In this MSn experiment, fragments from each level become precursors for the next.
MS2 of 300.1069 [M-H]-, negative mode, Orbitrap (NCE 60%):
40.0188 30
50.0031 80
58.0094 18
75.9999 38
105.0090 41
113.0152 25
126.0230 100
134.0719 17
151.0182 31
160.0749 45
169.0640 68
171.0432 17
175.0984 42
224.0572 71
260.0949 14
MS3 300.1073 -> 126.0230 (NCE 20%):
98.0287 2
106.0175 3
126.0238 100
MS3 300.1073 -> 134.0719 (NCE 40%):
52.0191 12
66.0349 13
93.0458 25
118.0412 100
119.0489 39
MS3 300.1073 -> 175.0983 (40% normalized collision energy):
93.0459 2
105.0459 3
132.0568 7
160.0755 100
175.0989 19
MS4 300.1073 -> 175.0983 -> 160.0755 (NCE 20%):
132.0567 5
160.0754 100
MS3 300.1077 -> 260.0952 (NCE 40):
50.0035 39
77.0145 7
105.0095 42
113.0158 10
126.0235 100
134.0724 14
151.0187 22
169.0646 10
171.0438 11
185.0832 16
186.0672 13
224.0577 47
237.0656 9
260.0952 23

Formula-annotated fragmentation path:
C12H13F3N5O- -(C3H2F3NO)-> C9H11N4- -(CH3)-> C8H8N4-
C12H13F3N5O- -(F2H2)-> C12H11FN5O-
formula	C12H14F3N5O
smiles	Cc1nn(C)c(C)c1-c1cc(C(=O)NCC(F)(F)F)[nH]n1
